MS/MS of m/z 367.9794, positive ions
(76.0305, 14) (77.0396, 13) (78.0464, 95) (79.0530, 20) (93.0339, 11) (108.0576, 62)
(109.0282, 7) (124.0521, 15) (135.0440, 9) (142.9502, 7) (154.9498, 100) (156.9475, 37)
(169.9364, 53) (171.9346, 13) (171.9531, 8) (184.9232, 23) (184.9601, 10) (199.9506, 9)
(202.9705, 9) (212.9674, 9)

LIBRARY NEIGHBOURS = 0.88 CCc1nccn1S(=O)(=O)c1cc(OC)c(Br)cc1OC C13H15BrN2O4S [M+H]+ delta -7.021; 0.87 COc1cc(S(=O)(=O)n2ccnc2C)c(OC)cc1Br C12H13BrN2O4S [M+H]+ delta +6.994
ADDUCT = [M+H]+
NEUTRAL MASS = 366.9725
FORMULA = C11H14BrNO6S
GROUPS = carboxylic acid, methoxy, sulfonamide, benzene ring, aryl bromide
NAME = 3-(4-bromo-2,5-dimethoxybenzenesulfonamido)propanoic acid
SMILES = COc1cc(S(=O)(=O)NCCC(=O)O)c(OC)cc1Br
INSTRUMENT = Bruker timsTOF Pro 2
COLLISION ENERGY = 60 eV
CCS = 171.3
